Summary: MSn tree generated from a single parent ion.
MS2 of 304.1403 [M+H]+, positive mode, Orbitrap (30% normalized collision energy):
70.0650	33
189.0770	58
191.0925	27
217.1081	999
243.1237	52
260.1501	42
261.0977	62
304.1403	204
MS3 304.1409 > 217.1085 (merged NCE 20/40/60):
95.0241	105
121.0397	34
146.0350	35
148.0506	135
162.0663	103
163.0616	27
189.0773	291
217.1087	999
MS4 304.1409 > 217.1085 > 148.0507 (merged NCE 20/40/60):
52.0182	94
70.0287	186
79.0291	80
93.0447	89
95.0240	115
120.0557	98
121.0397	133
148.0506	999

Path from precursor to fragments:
C14H18N5O3+ -(C3H5NO2)-> C11H13N4O+ -(C4H7N)-> C7H6N3O+
Question: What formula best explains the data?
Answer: C14H17N5O3
Question: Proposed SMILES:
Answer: CCn1cc(C(=O)O)c(=O)c2cnc(N3CCNCC3)nc21
Question: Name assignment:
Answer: pipemidic acid
